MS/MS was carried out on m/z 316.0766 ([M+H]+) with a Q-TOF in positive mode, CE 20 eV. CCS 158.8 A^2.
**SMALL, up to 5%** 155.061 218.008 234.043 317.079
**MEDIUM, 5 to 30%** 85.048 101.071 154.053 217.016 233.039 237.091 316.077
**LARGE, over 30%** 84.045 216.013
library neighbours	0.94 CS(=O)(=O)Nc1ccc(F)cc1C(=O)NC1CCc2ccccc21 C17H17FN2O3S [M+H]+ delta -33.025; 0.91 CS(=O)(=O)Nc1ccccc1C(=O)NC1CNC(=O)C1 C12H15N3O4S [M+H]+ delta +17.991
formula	C12H14FN3O4S
smiles	CS(=O)(=O)Nc1ccc(F)cc1C(=O)NC1CNC(=O)C1
